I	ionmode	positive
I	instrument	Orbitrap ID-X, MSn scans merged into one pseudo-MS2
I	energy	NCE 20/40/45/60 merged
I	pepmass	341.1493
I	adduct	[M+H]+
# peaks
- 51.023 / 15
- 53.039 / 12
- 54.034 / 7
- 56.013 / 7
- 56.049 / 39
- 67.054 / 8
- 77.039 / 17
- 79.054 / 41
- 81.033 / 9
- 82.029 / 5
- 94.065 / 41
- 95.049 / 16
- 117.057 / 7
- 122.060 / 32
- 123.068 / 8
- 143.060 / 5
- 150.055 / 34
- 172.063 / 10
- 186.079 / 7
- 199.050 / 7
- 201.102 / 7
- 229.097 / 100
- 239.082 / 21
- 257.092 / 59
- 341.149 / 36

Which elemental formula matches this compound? C19H20N2O4. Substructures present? amide; benzene ring; pyridine. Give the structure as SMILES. CCc1cc(C(=O)Nc2ccc3c(c2)OC2(CCCC2)O3)cc(=O)[nH]1.
